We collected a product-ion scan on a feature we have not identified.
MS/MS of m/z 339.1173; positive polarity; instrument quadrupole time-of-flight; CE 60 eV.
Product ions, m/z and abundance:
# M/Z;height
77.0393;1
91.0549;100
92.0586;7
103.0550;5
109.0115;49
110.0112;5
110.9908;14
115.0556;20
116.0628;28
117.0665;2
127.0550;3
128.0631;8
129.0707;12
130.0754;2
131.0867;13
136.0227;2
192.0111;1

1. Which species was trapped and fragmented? [M+H]+
2. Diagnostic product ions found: 91.0549 = benzyl/tropylium
3. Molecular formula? C19H18N2O2S
4. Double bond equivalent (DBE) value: 12
5. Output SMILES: O=C(Cc1coc(-c2cccs2)n1)NC1CC(c2ccccc2)C1
